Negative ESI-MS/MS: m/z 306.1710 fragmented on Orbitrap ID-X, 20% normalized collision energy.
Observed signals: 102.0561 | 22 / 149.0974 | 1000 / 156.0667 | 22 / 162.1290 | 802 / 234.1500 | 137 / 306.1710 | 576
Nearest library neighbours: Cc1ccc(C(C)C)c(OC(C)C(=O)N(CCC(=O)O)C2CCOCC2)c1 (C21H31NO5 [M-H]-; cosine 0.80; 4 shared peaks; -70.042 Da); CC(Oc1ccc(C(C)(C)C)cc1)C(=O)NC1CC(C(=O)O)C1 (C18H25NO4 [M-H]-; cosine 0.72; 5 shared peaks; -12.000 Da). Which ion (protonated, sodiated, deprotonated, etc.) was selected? [M-H]-. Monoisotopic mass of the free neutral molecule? 307.1784. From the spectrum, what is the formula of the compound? C17H25NO4. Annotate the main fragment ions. 234.1500 C14H20NO2-, 162.1290 C11H16N-, 149.0974 C10H13O-. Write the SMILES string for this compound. CC(C)(C)c1cccc(OC(C)C(=O)N(C)CCC(=O)O)c1.
